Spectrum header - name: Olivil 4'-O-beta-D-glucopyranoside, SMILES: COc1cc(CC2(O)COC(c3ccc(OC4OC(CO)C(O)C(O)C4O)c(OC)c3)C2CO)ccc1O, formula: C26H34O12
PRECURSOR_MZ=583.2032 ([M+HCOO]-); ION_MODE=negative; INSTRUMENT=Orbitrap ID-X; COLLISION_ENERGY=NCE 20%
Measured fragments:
Abundant: m/z 179.0711 [C10H11O3-] 195.0656 [C10H11O4-] 375.1418
Less abundant: m/z 89.0243 [C3H5O3-] 345.1315
Low abundance: m/z 59.0137 [C2H3O2-] 71.0137 [C3H3O2-] 101.0244 [C4H5O3-] 119.0349 [C4H7O4-] 161.0453 [C6H9O5-] 327.1216 [C19H19O5-] 373.1266 374.1297
